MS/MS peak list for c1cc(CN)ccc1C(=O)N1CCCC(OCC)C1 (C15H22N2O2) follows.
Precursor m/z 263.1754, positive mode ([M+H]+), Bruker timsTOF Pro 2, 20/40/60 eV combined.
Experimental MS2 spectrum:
77.0390	6
89.0389	29
105.0343	17
106.0656	9
116.0501	5
134.0609	100
217.1347	9
263.1762	16
CCS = 161.9
